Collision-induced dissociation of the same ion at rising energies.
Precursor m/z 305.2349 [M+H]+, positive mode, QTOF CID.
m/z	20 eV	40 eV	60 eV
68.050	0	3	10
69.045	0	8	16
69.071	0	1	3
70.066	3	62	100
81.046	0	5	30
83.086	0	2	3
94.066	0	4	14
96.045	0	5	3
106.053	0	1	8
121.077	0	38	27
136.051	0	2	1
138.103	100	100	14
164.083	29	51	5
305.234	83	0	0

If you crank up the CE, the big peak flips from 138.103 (C7H12N3+) to 70.066 (C4H8N+).
Interpreted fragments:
164.083 C8H10N3O+; 138.103 C7H12N3+; 121.077 C7H9N2+; 94.066 C6H8N+; 81.046 C4H5N2+; 70.066 C4H8N+; 69.045 C3H5N2+
Suggest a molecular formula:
C17H28N4O
Inferred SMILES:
CC1CCC(C)(CNC(=O)N2CCC(n3cccn3)C2)CC1
